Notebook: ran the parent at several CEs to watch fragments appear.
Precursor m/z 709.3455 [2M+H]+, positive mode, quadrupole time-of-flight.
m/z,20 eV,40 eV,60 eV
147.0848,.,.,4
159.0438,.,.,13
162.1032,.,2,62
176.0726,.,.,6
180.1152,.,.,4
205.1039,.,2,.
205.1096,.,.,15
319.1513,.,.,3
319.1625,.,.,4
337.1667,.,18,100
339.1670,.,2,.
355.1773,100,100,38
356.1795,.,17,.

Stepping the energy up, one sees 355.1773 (C19H23N4O3+) lose its lead to 337.1667 (C19H21N4O2+).
Question: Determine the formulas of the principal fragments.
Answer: 355.1773 C19H23N4O3+; 337.1667 C19H21N4O2+; 205.1096 C10H13N4O+; 162.1032 C9H12N3+; 159.0438 C10H7O2+
Question: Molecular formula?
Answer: C19H22N4O3
Question: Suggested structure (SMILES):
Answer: Cc1cccc2cc(C(=O)NCC3CC(c4nncn4C)CC3O)oc12
